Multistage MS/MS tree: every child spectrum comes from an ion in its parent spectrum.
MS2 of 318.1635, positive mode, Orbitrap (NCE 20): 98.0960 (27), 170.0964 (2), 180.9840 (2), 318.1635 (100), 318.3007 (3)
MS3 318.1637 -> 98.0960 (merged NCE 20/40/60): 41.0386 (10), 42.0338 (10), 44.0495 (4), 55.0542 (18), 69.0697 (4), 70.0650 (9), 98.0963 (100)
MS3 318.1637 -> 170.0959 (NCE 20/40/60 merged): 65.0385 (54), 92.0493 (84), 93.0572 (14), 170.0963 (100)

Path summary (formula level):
C17H24N3OS+ -(C11H12N2OS)-> C6H12N+
- Ionization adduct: [M+H]+
- Based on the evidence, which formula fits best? C17H23N3OS
- What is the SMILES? C1CCCN(CC(=O)Nc2sc3c(c2C#N)CCCCC3)C1
